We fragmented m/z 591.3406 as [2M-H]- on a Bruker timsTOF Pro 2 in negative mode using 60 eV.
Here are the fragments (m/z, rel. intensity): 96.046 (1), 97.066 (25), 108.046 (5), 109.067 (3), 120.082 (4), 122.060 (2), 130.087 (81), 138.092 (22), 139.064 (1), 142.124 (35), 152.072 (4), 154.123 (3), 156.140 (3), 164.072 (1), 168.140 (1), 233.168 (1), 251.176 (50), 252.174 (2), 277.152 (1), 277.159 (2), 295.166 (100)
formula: C15H24N2O4
groups: carboxylic acid, amide
name: (2S,3S)-2-{2-[(3,5-dimethyl-1,2-oxazol-4-yl)methyl]propanamido}-3-methylpentanoic acid
smiles: CCC(C)C(NC(=O)C(C)Cc1c(C)noc1C)C(=O)O
